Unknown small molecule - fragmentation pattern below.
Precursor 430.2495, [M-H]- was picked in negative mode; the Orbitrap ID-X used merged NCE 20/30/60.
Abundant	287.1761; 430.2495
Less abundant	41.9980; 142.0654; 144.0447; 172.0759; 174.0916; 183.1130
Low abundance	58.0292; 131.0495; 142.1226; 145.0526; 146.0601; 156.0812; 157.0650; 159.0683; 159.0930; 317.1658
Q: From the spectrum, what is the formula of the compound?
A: C27H33N3O2
Q: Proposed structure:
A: CC(C)CCNC(=O)C1(C)CCc2ccccc2C(=O)N1CCc1c[nH]c2ccccc12
